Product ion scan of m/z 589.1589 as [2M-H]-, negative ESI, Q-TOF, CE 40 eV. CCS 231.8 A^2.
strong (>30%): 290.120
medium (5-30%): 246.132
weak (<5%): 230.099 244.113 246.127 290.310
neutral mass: 295.0836
formula: C12H14ClN5O2
